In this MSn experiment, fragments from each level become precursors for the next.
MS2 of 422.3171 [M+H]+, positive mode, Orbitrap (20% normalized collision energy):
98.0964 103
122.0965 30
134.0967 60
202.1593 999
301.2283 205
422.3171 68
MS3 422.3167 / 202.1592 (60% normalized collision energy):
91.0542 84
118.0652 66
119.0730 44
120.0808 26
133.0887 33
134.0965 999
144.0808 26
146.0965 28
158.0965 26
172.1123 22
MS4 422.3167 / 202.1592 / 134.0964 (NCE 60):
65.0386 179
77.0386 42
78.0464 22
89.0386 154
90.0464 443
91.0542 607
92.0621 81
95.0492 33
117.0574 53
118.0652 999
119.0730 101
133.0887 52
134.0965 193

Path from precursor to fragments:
C27H40N3O+, minus C13H20N2O gives C14H20N+, minus C5H8 gives C9H12N+
What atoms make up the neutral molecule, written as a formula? C27H39N3O
Compound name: Nevanimibe
Molecular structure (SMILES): CC(C)c1cccc(C(C)C)c1NC(=O)NCC1(c2ccc(N(C)C)cc2)CCCC1
